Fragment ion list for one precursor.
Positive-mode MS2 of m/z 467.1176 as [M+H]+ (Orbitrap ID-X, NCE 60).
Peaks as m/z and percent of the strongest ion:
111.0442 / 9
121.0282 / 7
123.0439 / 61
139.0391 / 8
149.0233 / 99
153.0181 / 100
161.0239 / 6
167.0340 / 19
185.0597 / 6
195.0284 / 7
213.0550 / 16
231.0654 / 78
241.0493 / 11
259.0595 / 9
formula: C21H22O12
name: Taxifolin 7-glucoside
smiles: O=C1c2c(O)cc(OC3OC(CO)C(O)C(O)C3O)cc2OC(c2ccc(O)c(O)c2)C1O
